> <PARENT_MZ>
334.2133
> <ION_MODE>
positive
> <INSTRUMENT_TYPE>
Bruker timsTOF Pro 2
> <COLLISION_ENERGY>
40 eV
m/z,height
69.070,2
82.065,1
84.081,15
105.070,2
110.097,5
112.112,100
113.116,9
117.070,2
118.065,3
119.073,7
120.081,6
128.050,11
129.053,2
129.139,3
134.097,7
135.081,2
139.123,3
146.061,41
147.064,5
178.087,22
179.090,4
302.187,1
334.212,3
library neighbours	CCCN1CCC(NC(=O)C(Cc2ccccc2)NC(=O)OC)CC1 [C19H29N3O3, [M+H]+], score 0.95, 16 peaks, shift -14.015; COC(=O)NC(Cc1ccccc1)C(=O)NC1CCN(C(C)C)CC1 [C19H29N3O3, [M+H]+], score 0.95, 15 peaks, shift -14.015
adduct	[M+H]+
formula	C18H27N3O3
precursor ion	C18H28N3O3+
fragments	178.087 C10H12NO2+, 146.061 C9H8NO+, 128.050 C9H6N+, 112.112 C7H14N+, 84.081 C5H10N+
diagnostic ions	120.081 = phenylalanine immonium; 84.081 = tetrahydropyridinium (piperidine type)
rdbe	7
smiles	CCN1CCC(NC(=O)C(Cc2ccccc2)NC(=O)OC)CC1
